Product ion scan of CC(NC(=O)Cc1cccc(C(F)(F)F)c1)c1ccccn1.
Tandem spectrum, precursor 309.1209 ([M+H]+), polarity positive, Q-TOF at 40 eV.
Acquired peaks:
Low abundance, ≤ 5 %: m/z 123.092 184.057
Less abundant, 5–30 %: m/z 78.034 159.042
Abundant, > 30 %: m/z 106.066
